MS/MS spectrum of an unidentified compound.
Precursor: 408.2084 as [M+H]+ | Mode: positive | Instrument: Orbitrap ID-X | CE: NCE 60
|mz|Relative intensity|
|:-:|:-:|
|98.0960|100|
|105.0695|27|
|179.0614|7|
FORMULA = C24H26FN3O2
GROUPS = amide, benzene ring, piperidine, pyrimidine, aryl fluoride
SMILES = Cc1cccc(CC(=O)N2CCC(Cn3c(C)nc4cc(F)ccc4c3=O)CC2)c1
